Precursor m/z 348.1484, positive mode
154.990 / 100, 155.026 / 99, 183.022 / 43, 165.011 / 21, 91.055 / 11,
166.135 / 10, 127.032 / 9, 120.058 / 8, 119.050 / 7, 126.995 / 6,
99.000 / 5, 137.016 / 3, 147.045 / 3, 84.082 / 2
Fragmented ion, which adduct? [M+H]+. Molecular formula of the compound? C18H22ClN3O2. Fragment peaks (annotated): 183.022 C9H8ClO2+; 165.011 C9H6ClO+; 155.026 C8H8ClO+; 154.990 C7H4ClO2+; 91.055 C7H7+. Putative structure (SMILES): C(=O)(c1ccc(Cl)cc1OCC)N1CCC(c2cnn(C)c2)CC1. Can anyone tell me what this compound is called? 1-(4-chloro-2-ethoxybenzoyl)-4-(1-methyl-1H-pyrazol-4-yl)piperidine. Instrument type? Bruker timsTOF Pro 2. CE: 40 eV. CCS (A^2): 186.4.
